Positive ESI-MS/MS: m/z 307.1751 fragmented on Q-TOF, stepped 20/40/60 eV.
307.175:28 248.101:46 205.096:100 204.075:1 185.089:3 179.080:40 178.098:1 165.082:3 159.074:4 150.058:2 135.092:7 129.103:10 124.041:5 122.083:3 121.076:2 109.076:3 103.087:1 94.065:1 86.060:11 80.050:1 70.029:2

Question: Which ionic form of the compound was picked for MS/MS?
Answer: [M+H]+
Question: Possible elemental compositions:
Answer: C9H23N8O2P (-1.1 ppm), C13H21F3N4O (+3.5 ppm), C13H24F2N4S (-3.8 ppm), C11H26N6S2 (+5.8 ppm), C18H26O2S (+8.1 ppm); 17 CHNOPSFCl formulas within 10 ppm
Question: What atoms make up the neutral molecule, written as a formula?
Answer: C13H21F3N4O
Question: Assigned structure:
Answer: Cc1nn(CC(F)(F)F)c(C)c1C(C)NC(=O)N(C)CC
